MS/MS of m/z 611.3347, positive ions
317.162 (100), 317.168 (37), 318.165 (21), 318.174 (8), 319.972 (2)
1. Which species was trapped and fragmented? [2M+Na]+
2. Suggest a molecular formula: C19H22N2O
3. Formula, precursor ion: C38H44N4NaO2+
4. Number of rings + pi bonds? 10
5. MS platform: Bruker timsTOF Pro 2
6. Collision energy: 40 eV
7. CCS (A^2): 245.2
